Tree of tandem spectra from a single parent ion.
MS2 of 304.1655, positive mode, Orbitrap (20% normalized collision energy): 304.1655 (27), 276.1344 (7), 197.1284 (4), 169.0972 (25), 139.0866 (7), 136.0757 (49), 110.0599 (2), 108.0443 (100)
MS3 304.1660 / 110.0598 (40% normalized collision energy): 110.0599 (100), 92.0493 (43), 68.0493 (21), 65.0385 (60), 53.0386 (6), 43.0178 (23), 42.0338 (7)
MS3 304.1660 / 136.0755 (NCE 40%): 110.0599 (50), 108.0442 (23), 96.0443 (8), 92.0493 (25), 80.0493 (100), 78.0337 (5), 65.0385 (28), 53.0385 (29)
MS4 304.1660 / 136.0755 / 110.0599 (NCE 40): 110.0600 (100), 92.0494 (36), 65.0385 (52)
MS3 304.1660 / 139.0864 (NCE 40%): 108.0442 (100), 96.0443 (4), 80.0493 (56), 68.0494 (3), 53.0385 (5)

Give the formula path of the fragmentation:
C16H22N3O3+, minus C10H14N2O2 gives C6H8NO+
C16H22N3O3+, minus C8H12N2O2 gives C8H10NO+, minus C2H2 gives C6H8NO+
C16H22N3O3+, minus C9H11NO2 gives C7H11N2O+
Adduct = [M+H]+
Formula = C16H21N3O3
Smiles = CCOc1ncccc1CN(C)C(=O)Cc1c(C)noc1C
Name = 2-(3,5-DIMETHYL-1,2-OXAZOL-4-YL)-N-[(2-ETHOXYPYRIDIN-3-YL)METHYL]-N-METHYLACETAMIDE
